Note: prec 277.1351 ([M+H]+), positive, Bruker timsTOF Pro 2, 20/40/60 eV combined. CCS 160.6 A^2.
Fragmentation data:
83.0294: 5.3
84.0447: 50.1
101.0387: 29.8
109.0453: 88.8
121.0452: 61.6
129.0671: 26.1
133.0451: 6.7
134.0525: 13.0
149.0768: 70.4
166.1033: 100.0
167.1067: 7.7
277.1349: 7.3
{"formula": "C15H17FN2O2", "smiles": "O=C1CCC(C(=O)NCC2(c3ccc(F)cc3)CC2)N1"}
